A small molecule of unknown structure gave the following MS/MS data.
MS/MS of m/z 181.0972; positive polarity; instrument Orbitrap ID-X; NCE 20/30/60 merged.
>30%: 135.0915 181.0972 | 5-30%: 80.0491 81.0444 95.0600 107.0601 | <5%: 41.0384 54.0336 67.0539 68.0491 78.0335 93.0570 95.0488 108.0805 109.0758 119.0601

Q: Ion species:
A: [M+H]+
Q: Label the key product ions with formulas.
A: 135.0915 C8H11N2+; 107.0601 C6H7N2+; 95.0600 C5H7N2+; 93.0570 C6H7N+; 81.0444 C4H5N2+; 80.0491 C5H6N+; 41.0384 C3H5+
Q: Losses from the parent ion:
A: CH2O2 (formic acid (or H2O + CO)) to 135.0915, C3H6O2 (C3H6O2 (methyl acetate or propionic acid)) to 107.0601
Q: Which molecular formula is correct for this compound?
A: C9H12N2O2
Q: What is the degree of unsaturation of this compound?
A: 5
Q: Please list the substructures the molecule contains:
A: carboxylic acid, pyrazole
Q: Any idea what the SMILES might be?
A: CC(C(=O)O)n1ccc(C2CC2)n1
